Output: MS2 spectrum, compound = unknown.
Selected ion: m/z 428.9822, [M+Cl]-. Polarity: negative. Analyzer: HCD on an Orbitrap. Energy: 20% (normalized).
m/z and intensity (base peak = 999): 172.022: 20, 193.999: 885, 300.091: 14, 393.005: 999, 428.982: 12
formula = C15H8ClF5N2O3
groups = urea, benzene ring, trifluoromethyl, aryl chloride
smiles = O=C(Nc1ccc2c(c1)OC(F)(F)O2)Nc1ccc(Cl)c(C(F)(F)F)c1
